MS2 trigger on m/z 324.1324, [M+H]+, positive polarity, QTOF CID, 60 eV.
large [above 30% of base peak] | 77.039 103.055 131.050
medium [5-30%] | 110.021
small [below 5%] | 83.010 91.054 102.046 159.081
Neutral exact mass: 323.1245
Determine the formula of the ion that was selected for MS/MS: C16H17F3N3O+
Structurally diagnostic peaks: 77.039 = phenyl
Give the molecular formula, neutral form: C16H16F3N3O
Candidate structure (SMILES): c1cc(C2CCC2)ccc1C(=O)Nc1cnn(CC(F)(F)F)c1
